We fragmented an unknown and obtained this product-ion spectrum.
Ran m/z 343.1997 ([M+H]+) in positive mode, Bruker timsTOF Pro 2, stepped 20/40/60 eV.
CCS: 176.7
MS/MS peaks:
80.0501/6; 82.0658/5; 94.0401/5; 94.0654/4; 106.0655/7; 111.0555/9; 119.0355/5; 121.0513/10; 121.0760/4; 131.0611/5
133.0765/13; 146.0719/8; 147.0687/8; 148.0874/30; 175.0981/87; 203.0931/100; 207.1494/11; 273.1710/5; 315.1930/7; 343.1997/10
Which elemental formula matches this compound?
C16H22N8O
Substructures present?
amide, aniline nitrogen, nitrile, piperidine
SMILES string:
CCN(CC(C)C#N)C(=O)C1CCN(c2cncc3nnnn23)CC1
Compound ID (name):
N-(2-cyano-2-methylethyl)-N-ethyl-1-{[1,2,3,4]tetrazolo[1,5-a]pyrazin-5-yl}piperidine-4-carboxamide
